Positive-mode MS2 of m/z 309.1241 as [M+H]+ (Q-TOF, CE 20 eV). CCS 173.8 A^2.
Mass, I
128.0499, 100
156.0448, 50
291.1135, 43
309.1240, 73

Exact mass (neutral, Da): 308.1161
Possible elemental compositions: C13H19F3N2OS (-0.6 ppm), C18H16N2O3 (+2.4 ppm), C15H23ClF2S (-2.9 ppm), C10H17F5N2O3 (+2.9 ppm); 43 CHNOPSFCl formulas within 10 ppm
Anyone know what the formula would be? C18H16N2O3
Main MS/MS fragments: 291.1135 C18H15N2O2+; 156.0448 C10H6NO+; 128.0499 C9H6N+
Characteristic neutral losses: H2O (water) to 291.1135
2D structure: COc1cc(NC(=O)c2nccc3ccccc23)cc(OC)c1
